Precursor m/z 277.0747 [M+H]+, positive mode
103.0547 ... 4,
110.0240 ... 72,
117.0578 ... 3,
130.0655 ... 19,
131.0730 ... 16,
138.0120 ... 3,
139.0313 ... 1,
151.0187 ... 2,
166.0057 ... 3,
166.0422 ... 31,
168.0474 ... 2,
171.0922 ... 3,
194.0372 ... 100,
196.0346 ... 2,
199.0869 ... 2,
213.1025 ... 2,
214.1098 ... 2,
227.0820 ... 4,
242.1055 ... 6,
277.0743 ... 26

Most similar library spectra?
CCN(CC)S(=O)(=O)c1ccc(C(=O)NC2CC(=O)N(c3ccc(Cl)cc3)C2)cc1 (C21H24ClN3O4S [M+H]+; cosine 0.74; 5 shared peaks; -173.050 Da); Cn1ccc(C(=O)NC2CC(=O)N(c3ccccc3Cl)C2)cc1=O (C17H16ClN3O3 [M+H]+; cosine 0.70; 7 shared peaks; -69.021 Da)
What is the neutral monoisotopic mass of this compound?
276.0666
Formula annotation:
C14H13ClN2O2
Structural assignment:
Cc1cc(C(=O)N2CCCc3cccc(Cl)c32)no1
Instrument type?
Bruker timsTOF Pro 2
CE:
20/40/60 eV combined
CCS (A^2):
155.2
